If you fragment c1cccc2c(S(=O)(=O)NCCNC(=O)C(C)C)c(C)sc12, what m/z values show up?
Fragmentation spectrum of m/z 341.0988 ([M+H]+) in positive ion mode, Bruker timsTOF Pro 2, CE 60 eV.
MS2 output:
strong (>30%): 91.054 103.054 113.108 [C6H13N2+] 135.026 [C8H7S+] 147.027 [C9H7S+] 163.022
medium (5-30%): 68.979 77.039 [C6H5+] 98.084 [C5H10N2+] 109.011 114.092 [C6H12NO+] 115.054 134.019 [C8H6S+] 149.024
weak (<5%): 97.076 [C5H9N2+] 121.012 123.022 [C2H7N2O2S+] 165.019
